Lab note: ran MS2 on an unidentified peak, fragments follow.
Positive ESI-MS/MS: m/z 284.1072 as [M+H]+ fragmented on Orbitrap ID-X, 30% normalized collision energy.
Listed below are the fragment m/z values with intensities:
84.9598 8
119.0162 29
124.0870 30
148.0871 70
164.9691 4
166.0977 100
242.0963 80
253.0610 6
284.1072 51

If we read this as [M+H]+, the neutral should be 284.1072 - 1.0073 = 283.0999 Da.
Formula: C12H17N3O3S, +3.0 ppm, RDBE 6 (one of 15 candidates at 5 ppm).
Given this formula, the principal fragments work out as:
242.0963 C10H16N3O2S+, loss of ketene (C2H2O)
166.0977 C8H12N3O+, loss of C4H6O2S
148.0871 C8H10N3+, loss of C4H8O3S
124.0870 C6H10N3+, loss of C6H8O3S
119.0162 C4H7O2S+, loss of C8H11N3O
This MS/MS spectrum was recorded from CC(=O)Nc1cc(C2CC2)nn1C1CCS(=O)(=O)C1, which has the formula C12H17N3O3S.
